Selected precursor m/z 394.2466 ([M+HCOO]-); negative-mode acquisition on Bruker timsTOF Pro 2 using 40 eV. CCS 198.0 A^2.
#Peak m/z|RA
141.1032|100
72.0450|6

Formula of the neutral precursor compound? C18H31N5O2
Which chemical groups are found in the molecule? amide; urea; piperidine; pyrazole
Structure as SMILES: CNC(=O)C1CCCN(C(=O)NC(C)c2cn(C(C)(C)C)nc2C)C1
Any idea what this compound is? N1-[1-(1-tert-butyl-3-methyl-1H-pyrazol-4-yl)ethyl]-N3-methylpiperidine-1,3-dicarboxamide
